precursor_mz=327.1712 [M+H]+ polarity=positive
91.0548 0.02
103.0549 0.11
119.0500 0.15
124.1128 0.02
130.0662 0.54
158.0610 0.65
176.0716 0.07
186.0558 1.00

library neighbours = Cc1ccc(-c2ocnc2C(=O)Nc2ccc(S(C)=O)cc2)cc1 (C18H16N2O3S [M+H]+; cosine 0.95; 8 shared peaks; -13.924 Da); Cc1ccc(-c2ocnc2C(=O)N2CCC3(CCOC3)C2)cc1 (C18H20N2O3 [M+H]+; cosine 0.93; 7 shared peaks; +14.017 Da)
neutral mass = 326.1630
candidate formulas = C14H25F3N2OS (-0.1 ppm), C13H28Cl2N4O (-0.3 ppm), C19H22N2O3 (+2.7 ppm); 40 CHNOPSFCl formulas within 10 ppm
formula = C19H22N2O3
fragments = 186.0558 C11H8NO2+; 158.0610 C10H8NO+; 130.0662 C9H8N+; 119.0500 C8H7O+; 103.0549 C8H7+
rdbe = 10
smiles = Cc1ccc(-c2ocnc2C(=O)N2CC3CCCC(C2)C3O)cc1
instrument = Bruker timsTOF Pro 2
collision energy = 40 eV
ccs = 175.5
